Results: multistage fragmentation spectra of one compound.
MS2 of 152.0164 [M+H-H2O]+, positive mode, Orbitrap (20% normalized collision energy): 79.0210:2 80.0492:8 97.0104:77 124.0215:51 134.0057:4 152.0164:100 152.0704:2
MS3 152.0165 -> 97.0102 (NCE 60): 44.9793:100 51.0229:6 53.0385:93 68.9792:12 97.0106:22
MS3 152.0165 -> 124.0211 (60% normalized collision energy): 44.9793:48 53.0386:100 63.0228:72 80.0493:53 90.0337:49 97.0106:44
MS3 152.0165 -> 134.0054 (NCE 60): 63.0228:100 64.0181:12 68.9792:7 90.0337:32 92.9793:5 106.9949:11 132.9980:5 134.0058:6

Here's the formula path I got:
C7H6NOS+ -(C2HNO)-> C5H5S+
C7H6NOS+ -(CO)-> C6H6NS+
C7H6NOS+ -(H2O)-> C7H4NS+
FORMULA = C7H7NO2S
SMILES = O=C(O)c1ncsc1C1CC1
